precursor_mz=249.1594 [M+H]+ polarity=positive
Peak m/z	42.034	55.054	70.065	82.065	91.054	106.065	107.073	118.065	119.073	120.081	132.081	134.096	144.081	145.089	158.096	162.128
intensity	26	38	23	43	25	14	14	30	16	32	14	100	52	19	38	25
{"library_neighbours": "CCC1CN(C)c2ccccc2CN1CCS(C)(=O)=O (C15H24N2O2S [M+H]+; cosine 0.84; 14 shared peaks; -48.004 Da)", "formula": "C14H20N2O2", "diagnostic_ions": "91.054 = benzyl/tropylium", "smiles": "CCC1CN(C)c2ccccc2CN1CC(=O)O", "instrument": "Orbitrap ID-X", "collision_energy": "60% (normalized)"}
